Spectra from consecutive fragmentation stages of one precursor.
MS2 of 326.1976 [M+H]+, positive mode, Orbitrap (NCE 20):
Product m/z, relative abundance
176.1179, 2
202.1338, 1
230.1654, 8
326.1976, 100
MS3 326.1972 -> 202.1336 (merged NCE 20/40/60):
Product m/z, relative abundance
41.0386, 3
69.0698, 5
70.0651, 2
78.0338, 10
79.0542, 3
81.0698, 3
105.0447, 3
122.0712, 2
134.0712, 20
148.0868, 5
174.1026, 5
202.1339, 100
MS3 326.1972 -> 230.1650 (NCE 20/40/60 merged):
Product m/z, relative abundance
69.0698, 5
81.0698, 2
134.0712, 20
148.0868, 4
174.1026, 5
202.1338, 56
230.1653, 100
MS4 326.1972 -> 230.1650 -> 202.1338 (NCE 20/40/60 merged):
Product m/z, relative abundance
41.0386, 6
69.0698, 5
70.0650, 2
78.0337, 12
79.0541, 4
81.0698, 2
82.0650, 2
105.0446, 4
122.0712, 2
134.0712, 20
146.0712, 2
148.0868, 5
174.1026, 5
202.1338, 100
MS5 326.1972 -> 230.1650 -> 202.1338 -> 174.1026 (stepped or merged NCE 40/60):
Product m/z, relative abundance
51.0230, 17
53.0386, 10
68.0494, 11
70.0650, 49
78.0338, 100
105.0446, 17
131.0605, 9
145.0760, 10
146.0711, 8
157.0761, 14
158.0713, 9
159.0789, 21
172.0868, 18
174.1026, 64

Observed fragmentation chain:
C18H24N5O+ -(C6H8N2O)-> C12H16N3+
C18H24N5O+ -(C4H4N2O)-> C14H20N3+ -(C2H4)-> C12H16N3+ -(C2H4)-> C10H12N3+
Determine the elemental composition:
C18H23N5O
SMILES:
c1cnc(OCC2CCN(c3cc(C4CCC4)ncn3)CC2)cn1
